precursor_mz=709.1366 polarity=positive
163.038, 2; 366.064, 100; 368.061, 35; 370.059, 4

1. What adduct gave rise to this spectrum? [2M+Na]+
2. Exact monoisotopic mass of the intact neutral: 343.0742
3. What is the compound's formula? C16H19Cl2NO3
4. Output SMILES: CC(c1ccc(Cl)c(Cl)c1)N(C)C(=O)C1CCC(C(=O)O)C1
5. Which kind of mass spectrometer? Bruker timsTOF Pro 2
6. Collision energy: stepped 20/40/60 eV
7. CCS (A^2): 246.3
